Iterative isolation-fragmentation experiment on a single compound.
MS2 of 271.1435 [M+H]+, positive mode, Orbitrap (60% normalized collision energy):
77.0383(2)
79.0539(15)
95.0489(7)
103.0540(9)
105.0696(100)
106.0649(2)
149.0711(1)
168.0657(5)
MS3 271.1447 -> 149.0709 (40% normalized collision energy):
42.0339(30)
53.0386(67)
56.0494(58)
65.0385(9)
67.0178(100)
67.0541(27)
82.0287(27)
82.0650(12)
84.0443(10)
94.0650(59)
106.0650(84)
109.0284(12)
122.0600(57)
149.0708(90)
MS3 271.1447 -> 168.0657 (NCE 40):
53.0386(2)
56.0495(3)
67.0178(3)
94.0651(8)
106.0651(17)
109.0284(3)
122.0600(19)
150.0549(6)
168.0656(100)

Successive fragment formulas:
C16H19N2O2+ -(C8H10O)-> C8H9N2O+
Q: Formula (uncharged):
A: C16H18N2O2
Q: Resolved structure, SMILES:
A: Cc1ccccc1CNC(=O)c1cn(C)c(C)cc1=O
